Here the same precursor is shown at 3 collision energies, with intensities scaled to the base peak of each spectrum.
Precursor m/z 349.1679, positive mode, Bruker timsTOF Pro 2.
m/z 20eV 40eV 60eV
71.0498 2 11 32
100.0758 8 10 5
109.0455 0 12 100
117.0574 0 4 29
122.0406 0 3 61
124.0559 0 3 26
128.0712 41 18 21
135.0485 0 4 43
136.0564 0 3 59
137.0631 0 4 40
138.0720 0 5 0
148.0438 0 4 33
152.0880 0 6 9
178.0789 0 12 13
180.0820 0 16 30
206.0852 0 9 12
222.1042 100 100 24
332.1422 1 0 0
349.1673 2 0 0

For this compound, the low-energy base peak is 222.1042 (C11H13FN3O+) and the high-energy base peak is 109.0455 (C7H6F+).
Adduct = [M+H]+
Fragments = 222.1042 C11H13FN3O+; 206.0852 C11H11FN2O+; 180.0820 C10H11FNO+; 178.0789 C9H9FN3+; 148.0438 C8H5FN2+; 136.0564 C8H7FN+; 135.0485 C8H6FN+; 124.0559 C7H7FN+
Formula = C17H21FN4O3
Smiles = NCC1CCOC1c1nc(-c2ccc(N3CCOCC3)c(F)c2)no1
